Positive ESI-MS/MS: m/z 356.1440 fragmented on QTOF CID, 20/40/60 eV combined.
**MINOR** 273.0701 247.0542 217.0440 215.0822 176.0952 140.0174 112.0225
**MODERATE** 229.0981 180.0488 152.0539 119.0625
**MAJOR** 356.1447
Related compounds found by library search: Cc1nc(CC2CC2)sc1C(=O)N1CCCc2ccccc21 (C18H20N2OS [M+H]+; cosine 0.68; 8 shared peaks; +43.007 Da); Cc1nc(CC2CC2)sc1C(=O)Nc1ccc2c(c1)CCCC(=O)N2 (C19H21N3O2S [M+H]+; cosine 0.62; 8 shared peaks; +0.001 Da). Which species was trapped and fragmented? [M+H]+. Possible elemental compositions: C19H21N3O2S (+3.6 ppm), C13H21ClF3N5O (-5.5 ppm), C8H21ClF3N7O3 (+5.8 ppm), C21H22ClNO2 (+7.9 ppm), C12H18FN9OS (+7.9 ppm); 71 CHNOPSFCl formulas within 10 ppm. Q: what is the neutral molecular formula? C19H21N3O2S. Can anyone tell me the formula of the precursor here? C19H22N3O2S+. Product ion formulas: 180.0488 C9H10NOS+, 152.0539 C8H10NS+, 140.0174 C6H6NOS+, 112.0225 C5H6NS+. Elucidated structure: Cc1nc(CC2CC2)sc1C(=O)N1CC(C)C(=O)Nc2ccccc21.
